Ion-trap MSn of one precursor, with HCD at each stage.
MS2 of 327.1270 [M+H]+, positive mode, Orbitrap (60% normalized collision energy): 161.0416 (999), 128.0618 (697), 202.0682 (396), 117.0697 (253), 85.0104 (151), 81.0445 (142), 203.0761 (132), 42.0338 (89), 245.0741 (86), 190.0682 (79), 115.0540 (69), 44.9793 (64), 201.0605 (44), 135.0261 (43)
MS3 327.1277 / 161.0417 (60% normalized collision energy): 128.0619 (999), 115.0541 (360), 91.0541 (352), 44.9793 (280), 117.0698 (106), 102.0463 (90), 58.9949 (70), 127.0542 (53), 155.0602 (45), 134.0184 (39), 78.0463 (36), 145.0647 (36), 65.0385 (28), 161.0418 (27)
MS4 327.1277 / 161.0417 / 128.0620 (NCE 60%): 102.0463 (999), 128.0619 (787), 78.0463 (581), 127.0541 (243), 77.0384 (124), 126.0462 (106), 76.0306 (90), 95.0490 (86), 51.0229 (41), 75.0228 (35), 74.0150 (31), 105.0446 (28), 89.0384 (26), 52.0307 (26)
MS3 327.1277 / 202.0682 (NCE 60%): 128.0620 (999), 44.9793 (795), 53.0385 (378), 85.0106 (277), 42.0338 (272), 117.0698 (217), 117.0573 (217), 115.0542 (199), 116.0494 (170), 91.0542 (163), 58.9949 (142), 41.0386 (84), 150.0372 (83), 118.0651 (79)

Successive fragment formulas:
C17H19N4OS+, minus C5H7N3O gives C12H12NS+
{"formula": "C17H18N4OS", "smiles": "c1(CNC(=O)Cn2cccn2)sc(-c2ccccc2C)nc1C"}
